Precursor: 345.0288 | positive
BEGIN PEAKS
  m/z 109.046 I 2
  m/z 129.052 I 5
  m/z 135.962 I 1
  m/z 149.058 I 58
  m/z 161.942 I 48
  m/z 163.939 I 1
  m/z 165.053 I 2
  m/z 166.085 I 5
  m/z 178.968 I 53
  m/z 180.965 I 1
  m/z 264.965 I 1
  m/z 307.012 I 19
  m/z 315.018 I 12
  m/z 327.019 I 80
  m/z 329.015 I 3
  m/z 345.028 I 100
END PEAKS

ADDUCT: [M+H]+
CANDIDATE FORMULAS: C12H2F2N8O3 (-0.8 ppm), C11H12ClF3N2O3S (+1.7 ppm), C10HF5N8O (+6.3 ppm); 141 CHNOPSFCl formulas within 10 ppm
FORMULA: C11H12ClF3N2O3S
FRAGMENTS: 327.019 C11H11ClF3N2O2S+; 315.018 C10H11ClF3N2O2S+; 166.085 C7H11F3N+; 149.058 C7H8F3+
NEUTRAL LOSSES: H2O (water) to 327.019, CH2O (formaldehyde) to 315.018
SMILES: O=C(NC(CC1CCCO1)C(F)(F)F)c1snc(O)c1Cl
INSTRUMENT: Bruker timsTOF Pro 2
COLLISION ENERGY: 20 eV
CCS: 166.3
